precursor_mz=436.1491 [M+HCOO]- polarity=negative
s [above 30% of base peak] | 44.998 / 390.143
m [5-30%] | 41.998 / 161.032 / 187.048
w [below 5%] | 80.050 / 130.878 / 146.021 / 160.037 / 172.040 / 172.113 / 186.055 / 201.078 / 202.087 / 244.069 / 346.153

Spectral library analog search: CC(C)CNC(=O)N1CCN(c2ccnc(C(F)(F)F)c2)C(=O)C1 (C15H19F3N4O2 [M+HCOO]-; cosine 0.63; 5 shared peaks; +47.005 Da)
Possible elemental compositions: C14H28ClF2N3O3S (+0.3 ppm), C20H20F3N3O2 (+0.3 ppm), C17H27ClFN3O2S (+3.2 ppm); 58 CHNOPSFCl formulas within 5 ppm
Which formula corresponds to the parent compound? C20H20F3N3O2
What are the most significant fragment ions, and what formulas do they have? 390.143 C20H19F3N3O2-, 346.153 C19H19F3N3-, 172.113 C12H14N-, 41.998 CNO-
Which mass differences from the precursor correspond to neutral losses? CH2O2 (formic acid from the adduct) to 390.143
Diagnostic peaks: 41.998 = cyanate
Unsaturation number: 11
Name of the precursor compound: 4-(2-Phenylbutanoyl)-1-[2-(trifluoromethyl)pyridin-4-yl]piperazin-2-one
Identify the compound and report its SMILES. C(=O)(C(CC)c1ccccc1)N1CCN(c2ccnc(C(F)(F)F)c2)C(=O)C1
Instrument: Orbitrap ID-X
CE: stepped or merged NCE 15/20/60
